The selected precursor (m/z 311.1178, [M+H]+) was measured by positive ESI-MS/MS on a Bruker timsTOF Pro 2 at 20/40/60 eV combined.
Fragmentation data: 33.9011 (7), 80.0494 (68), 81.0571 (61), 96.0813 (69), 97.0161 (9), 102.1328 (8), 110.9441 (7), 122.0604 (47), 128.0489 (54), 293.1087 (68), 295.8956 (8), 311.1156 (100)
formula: C13H18N4O3S
groups: amide, sulfone, pyrazole
smiles: Cc1ccn(C)c1C(=O)Nc1ccn(CCS(C)(=O)=O)n1
